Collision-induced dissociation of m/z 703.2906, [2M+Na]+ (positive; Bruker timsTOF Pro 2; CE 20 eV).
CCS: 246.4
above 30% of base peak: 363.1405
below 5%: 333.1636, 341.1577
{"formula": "C16H19F3N4O"}
